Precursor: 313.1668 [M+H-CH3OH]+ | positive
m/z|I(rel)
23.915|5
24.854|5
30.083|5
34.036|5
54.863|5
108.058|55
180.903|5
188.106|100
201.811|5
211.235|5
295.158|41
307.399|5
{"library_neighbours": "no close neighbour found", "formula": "C18H24N4O3", "fragments": "295.158 C17H19N4O+; 188.106 C12H14NO+; 108.058 C5H6N3+", "smiles": "COc1ccc(C(=O)N2CCC(NCc3ncc[nH]3)CC2)c(OC)c1", "instrument": "Bruker timsTOF Pro 2", "collision_energy": "20 eV", "ccs": "173.2"}
